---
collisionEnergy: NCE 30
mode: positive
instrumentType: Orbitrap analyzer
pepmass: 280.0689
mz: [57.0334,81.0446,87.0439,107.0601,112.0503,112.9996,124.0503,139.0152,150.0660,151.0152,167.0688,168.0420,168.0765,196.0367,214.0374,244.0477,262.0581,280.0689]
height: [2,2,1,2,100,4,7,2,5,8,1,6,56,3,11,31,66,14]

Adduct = [M+H]+
Neutral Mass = 279.0620
Precursor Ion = C8H15N3O6P+
Fragments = 262.0581 C8H13N3O5P+, 244.0477 C8H11N3O4P+, 214.0374 C7H9N3O3P+, 168.0765 C7H10N3O2+, 151.0152 C4H8O4P+, 150.0660 C7H8N3O+, 124.0503 C5H6N3O+, 112.0503 C4H6N3O+
Neutral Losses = H2O (water) to 262.0581, H4O2 (two waters) to 244.0477
Formula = C8H14N3O6P
Rdbe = 4
Class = Organoheterocyclic compounds > Diazines > Pyrimidines and pyrimidine derivatives
Groups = alcohol; pyrimidine
Name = Cidofovir
Smiles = Nc1ccn(CC(CO)OCP(=O)(O)O)c(=O)n1
